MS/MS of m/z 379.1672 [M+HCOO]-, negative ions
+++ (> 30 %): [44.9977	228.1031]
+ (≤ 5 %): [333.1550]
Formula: C21H22N2O2
Fragments: 228.1031 C14H14NO2-
Smiles: O=C(NCC1CC1c1ccccc1)C1CC(=O)N(c2ccccc2)C1
Instrument: Orbitrap ID-X
Collision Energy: NCE 20
